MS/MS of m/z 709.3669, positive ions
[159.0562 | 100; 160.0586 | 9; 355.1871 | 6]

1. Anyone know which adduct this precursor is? [2M+H]+
2. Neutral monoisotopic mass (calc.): 354.1804
3. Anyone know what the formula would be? C18H22N6O2
4. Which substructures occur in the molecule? amide, benzene ring, piperidine, imidazole
5. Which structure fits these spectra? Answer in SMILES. CCn1c(C2CCN(C(=O)c3ccc4c(c3)ncn4C)CC2)n[nH]c1=O
6. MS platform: Bruker timsTOF Pro 2
7. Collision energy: 60 eV
8. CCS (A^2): 265.6
